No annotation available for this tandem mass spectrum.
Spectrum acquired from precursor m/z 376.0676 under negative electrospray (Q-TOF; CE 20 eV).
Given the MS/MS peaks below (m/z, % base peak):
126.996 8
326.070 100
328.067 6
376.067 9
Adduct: [M-H]-
Formula: C18H14ClF2N3O2
Smiles: Cc1cn(-c2ccccc2)nc1NC(=O)c1cc(Cl)ccc1OC(F)F
